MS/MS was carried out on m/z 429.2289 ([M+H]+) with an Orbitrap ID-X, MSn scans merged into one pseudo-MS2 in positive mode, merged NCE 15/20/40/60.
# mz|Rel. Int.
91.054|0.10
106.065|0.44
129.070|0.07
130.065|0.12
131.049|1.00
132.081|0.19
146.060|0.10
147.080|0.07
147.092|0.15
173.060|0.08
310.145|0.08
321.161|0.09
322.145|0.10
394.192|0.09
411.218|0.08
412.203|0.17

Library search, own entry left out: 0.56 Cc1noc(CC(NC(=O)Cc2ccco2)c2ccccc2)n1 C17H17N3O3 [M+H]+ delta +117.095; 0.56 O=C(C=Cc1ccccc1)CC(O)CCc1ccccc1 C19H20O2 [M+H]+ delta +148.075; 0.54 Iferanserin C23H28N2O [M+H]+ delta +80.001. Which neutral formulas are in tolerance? C20H33ClF4N2O (-0.3 ppm), C26H28N4O2 (+0.9 ppm), C21H28F4N4O (+4.0 ppm); 56 CHNOPSFCl formulas within 5 ppm. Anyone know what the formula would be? C26H28N4O2. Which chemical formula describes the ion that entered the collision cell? C26H29N4O2+. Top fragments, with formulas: 412.203 C26H26N3O2+; 147.092 C9H11N2+; 132.081 C9H10N+; 131.049 C9H7O+; 106.065 C7H8N+. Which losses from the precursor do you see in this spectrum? H3N (ammonia) to 412.203. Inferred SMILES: Nc1ccccc1NC(=O)c1ccc(CCCC(=O)Nc2ccc(C3CC3N)cc2)cc1. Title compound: CORIN.
